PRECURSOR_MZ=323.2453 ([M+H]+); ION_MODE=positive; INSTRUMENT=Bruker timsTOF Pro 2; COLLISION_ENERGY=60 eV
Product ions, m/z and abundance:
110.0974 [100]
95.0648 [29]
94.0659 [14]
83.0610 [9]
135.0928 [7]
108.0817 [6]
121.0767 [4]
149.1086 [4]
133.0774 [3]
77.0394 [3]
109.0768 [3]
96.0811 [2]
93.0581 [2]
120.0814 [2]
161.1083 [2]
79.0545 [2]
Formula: C17H30N4O2. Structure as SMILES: CN(CC1CCCN(C)C1c1cncn1C)C(=O)CC(C)(C)O.
